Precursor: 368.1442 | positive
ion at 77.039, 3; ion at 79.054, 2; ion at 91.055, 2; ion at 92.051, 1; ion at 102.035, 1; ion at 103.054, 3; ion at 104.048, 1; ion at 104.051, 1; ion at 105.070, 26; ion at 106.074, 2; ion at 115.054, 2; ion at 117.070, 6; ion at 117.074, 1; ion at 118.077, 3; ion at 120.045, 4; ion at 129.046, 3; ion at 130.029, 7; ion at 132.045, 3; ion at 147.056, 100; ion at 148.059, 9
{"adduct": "[M+H]+", "candidate_formulas": "C9H24ClF2N7O2S (+0.1 ppm), C20H21N3O2S (+4.0 ppm), C12H20ClF2N7O2 (+9.3 ppm); 87 CHNOPSFCl formulas within 10 ppm", "formula": "C20H21N3O2S", "fragments": "147.056 C8H7N2O+, 130.029 C8H4NO+, 105.070 C8H9+", "smiles": "C(Cc1ccccc1)SCC(=O)N(C)Cc1nc2ccccc2c(=O)[nH]1", "name": "N-methyl-N-[(4-oxo-3,4-dihydroquinazolin-2-yl)methyl]-2-[(2-phenylethyl)sulfanyl]acetamide", "instrument": "Bruker timsTOF Pro 2", "collision_energy": "60 eV", "ccs": "182.2"}
